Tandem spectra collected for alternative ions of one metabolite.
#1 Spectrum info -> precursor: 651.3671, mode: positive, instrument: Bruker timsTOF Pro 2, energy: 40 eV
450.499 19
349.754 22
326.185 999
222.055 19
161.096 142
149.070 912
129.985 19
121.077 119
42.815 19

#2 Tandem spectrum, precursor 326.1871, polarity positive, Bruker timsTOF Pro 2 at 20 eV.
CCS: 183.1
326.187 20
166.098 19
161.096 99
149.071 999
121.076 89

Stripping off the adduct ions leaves 325.1799 from 651.3671 as [2M+H]+; 325.1798 from 326.1871 as [M+H]+.
{"formula": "C19H23N3O2", "fragments": "from the [2M+H]+ precursor, 326.185 C19H24N3O2+, 161.096 C11H13O+, 149.070 C8H9N2O+, 121.077 C7H9N2+", "smiles": "COc1cccc(C2CC2CNC(=O)c2cnn(C)c2C2CC2)c1"}
